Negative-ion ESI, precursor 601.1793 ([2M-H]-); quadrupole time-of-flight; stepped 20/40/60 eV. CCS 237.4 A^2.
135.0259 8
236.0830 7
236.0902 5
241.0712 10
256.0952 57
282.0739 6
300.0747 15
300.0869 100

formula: C14H14F3NO3
fragments: 256.0952 C13H13F3NO-
name: 2-({1-[4-(trifluoromethyl)phenyl]ethyl}carbamoyl)cyclopropane-1-carboxylic acid
smiles: FC(F)(F)c1ccc(C(C)NC(=O)C2CC2C(=O)O)cc1
